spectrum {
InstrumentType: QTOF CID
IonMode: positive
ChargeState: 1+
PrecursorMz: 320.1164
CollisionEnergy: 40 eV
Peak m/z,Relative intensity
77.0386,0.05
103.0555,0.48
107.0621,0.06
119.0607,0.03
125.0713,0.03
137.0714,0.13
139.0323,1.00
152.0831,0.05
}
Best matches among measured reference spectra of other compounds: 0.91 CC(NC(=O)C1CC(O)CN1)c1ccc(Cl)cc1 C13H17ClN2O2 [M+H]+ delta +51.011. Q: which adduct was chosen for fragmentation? [M+H]+. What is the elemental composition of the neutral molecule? C16H18ClN3O2. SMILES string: CC(NC(=O)Cn1cc2c(n1)CCOC2)c1ccc(Cl)cc1.
